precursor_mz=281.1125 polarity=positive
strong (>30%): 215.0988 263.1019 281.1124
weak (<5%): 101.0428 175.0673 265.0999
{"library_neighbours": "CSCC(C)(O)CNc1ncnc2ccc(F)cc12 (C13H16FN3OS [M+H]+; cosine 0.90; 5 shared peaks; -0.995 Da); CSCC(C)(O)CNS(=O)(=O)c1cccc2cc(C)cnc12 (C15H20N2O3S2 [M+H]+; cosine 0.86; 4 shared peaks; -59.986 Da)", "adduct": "[M+H]+", "neutral_mass": "280.1046", "candidate_formulas": "C14H17FN2OS (+2.4 ppm), C17H16N2S (+6.4 ppm), C11H21FN2OS2 (-9.7 ppm); 29 CHNOPSFCl formulas within 10 ppm", "formula": "C14H17FN2OS", "neutral_losses": "H2O (water) to 263.1019", "groups": "alcohol, thioether, benzene ring, pyridine, aryl fluoride", "smiles": "CSCC(C)(O)CNc1ccc2ccc(F)cc2n1", "instrument": "Bruker timsTOF Pro 2", "collision_energy": "20 eV", "ccs": "161.7"}
